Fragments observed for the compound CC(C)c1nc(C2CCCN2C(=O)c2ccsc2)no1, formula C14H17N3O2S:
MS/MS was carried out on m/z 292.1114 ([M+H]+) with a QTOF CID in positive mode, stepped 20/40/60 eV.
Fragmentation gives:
large (30-100%)	110.990 [C5H3OS+]
medium (5-30%)	82.995 [C4H3S+], 180.048 [C9H10NOS+], 292.112 [C14H18N3O2S+]
